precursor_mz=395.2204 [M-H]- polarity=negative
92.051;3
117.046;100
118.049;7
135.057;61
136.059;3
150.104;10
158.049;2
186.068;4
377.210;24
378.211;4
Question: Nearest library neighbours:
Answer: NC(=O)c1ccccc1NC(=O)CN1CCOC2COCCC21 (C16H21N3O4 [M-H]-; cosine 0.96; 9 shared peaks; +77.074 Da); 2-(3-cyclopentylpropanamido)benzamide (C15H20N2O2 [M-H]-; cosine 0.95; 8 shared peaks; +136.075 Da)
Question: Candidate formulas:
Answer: C23H31F3O2 (+0.2 ppm), C19H37ClO6 (-0.5 ppm), C21H28N6O2 (+0.8 ppm), C16H34ClFN6S (+9.7 ppm); 56 CHNOPSFCl formulas within 10 ppm
Question: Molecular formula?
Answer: C21H28N6O2
Question: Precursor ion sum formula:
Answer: C21H27N6O2-
Question: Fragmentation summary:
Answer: 377.210 C21H25N6O-, 186.068 C10H8N3O-, 150.104 C8H12N3-, 135.057 C7H7N2O-, 117.046 C7H5N2-
Question: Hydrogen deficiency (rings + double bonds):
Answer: 11
Question: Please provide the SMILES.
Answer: Cc1cc(N2CCN(CC(=O)Nc3ccccc3C(N)=O)CC2)nc(C(C)C)n1
Question: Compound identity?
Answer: 2-(2-{4-[6-methyl-2-(propan-2-yl)pyrimidin-4-yl]piperazin-1-yl}acetamido)benzamide
Question: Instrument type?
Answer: Bruker timsTOF Pro 2
Question: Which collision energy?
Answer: 40 eV
Question: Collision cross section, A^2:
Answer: 212.8
